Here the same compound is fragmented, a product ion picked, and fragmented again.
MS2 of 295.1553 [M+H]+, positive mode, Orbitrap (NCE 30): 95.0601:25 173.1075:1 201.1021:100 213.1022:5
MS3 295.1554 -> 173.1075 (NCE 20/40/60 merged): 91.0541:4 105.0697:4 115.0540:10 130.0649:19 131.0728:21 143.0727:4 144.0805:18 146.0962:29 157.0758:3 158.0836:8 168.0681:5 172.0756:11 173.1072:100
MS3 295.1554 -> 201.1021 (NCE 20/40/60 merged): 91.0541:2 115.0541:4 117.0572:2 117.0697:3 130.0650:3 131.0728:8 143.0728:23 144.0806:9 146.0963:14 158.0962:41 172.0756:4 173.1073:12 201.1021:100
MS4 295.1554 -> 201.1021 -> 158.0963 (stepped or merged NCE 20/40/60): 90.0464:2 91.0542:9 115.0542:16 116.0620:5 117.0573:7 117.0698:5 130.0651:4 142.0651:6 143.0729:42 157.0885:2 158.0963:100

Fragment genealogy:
C17H19N4O+ -(C6H6N2O)-> C11H13N2+
C17H19N4O+ -(C5H6N2)-> C12H13N2O+ -(CHNO)-> C11H12N+
{"formula": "C17H18N4O", "class": "Indoles and derivatives / N-alkylindoles", "smiles": "[nH]1cnc(CN2CCc3c(c4ccccc4n3C)C2=O)c1C", "name": "alosetron"}
